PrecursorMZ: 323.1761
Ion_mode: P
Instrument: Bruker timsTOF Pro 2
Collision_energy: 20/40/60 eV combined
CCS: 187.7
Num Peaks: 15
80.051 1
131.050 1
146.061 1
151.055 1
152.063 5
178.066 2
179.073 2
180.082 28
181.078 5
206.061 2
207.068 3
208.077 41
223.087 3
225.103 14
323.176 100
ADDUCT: [M+H]+
CANDIDATE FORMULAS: C14H28Cl2N4 (-0.9 ppm), C20H22N2O2 (+2.2 ppm), C15H28FO4P (-6.5 ppm); 28 CHNOPSFCl formulas within 10 ppm
FORMULA: C20H22N2O2
RDBE: 11
SMILES: CCC(CC)C(=O)NC(c1cccnc1)c1cc2ccccc2o1
